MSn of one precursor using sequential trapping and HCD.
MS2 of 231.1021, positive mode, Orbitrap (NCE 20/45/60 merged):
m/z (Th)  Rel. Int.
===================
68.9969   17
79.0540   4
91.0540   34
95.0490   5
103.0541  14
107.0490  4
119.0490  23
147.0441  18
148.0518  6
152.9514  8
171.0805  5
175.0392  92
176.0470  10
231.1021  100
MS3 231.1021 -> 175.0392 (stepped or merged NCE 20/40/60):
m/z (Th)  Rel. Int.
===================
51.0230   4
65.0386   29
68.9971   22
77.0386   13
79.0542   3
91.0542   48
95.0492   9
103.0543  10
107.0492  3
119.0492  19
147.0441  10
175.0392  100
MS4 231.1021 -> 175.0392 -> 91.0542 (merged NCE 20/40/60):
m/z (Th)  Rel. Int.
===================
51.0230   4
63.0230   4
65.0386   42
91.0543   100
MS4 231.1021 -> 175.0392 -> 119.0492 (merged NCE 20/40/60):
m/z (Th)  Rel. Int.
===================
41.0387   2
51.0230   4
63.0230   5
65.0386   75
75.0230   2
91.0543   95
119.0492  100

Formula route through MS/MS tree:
C14H15O3+ -(C4H8)-> C10H7O3+ -(C2O2)-> C8H7O+
State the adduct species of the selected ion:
[M+H]+
Suggest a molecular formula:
C14H14O3
So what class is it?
Phenylpropanoids and polyketides > Coumarins and derivatives > Hydroxycoumarins
What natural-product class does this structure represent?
Shikimates and Phenylpropanoids; Coumarins; Simple coumarins
Identity:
Demethylsuberosin
Q: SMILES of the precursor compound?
CC(C)=CCc1cc2ccc(=O)oc2cc1O
Natural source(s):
Angelica gigas, Brosimum rubescens, Citrus sulcata, among others
